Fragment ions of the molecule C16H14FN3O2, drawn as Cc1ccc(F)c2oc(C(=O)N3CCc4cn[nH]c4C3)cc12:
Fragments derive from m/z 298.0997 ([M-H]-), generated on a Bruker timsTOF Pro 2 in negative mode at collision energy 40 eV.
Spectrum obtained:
93.046;100%
95.030;3%
105.034;4%
118.040;3%
120.057;42%
145.043;4%
148.033;15%
148.050;6%
148.055;7%
149.041;75%
160.051;17%
164.048;3%
239.062;3%
252.097;4%
254.112;2%
269.076;4%
